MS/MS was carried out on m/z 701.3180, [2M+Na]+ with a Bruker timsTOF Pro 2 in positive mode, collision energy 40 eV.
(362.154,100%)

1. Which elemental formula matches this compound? C18H23F2NO3
